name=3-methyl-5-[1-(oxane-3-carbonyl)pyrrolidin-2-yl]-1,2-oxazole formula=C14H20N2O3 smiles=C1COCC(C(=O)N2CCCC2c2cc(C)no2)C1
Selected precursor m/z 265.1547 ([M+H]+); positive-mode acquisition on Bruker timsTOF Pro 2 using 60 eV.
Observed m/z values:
70.0655 <100.0> C4H8N+
82.0288 <73.3> C4H4NO+
67.0544 <23.1> C5H7+
93.0569 <19.8> C6H7N+
77.0394 <19.7> C6H5+
94.0651 <11.0> C6H8N+
84.0450 <10.8> C4H6NO+
80.0492 <9.8> C5H6N+
CCS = 158.3
